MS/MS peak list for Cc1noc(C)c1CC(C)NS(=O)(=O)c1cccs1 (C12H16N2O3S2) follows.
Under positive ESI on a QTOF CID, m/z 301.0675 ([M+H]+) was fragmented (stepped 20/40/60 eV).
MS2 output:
major, > 30 %: 138.0918 | moderate, 5–30 %: 80.0504; 81.0579; 95.0735; 96.0815; 146.9576; 301.0683 | minor, ≤ 5 %: 77.0392; 79.0548; 81.0702; 82.9956; 94.0658; 98.9906; 110.0610
